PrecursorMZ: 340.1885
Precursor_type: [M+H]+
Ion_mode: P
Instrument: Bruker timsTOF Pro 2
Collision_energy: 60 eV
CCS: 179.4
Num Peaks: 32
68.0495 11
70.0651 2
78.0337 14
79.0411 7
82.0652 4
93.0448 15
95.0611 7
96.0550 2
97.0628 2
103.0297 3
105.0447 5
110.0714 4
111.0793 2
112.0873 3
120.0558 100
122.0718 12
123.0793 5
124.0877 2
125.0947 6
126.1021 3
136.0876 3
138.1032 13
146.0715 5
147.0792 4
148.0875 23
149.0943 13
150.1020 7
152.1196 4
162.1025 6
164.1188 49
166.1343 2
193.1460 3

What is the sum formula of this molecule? C17H21N7O
Suggested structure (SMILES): CC(C)c1nc2n(n1)CC(NCc1nc(-c3cccnc3)no1)CC2
